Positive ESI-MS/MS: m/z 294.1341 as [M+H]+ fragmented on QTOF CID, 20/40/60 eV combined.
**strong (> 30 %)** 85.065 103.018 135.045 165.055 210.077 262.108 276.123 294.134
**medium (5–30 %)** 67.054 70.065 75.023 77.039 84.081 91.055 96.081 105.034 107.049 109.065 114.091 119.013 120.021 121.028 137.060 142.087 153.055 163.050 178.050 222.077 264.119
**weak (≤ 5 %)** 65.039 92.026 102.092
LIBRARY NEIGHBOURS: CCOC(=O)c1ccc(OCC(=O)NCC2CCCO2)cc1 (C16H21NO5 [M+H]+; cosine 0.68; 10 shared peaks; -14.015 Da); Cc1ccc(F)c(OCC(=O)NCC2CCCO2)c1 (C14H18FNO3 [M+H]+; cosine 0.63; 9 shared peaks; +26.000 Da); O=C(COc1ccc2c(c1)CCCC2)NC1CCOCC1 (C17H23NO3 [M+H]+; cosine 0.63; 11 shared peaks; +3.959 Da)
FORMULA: C15H19NO5
FRAGMENTS: 262.108 C14H16NO4+; 165.055 C9H9O3+; 85.065 C5H9O+
RDBE: 7
GROUPS: ester; amide; methoxy; benzene ring
SMILES: COC(=O)c1ccc(OCC(=O)NCC2CCCO2)cc1
NAME: methyl 4-({[(oxolan-2-yl)methyl]carbamoyl}methoxy)benzoate
